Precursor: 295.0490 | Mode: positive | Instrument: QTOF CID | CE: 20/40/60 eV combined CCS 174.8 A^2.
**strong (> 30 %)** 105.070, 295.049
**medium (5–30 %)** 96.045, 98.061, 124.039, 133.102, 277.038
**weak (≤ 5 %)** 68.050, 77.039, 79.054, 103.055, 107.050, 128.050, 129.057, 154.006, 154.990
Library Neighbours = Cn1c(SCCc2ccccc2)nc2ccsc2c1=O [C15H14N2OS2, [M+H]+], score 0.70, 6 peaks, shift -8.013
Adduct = [M+H]+
Formula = C13H11ClN2O4
Fragments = 277.038 C13H10ClN2O3+; 154.990 C7H4ClO2+; 124.039 C6H6NO2+; 98.061 C5H8NO+; 96.045 C5H6NO+
Smiles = Cc1nc(C)c(C(=O)Nc2ccc(C(=O)O)c(Cl)c2)o1
Name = 2-chloro-4-(2,4-dimethyl-1,3-oxazole-5-amido)benzoic acid
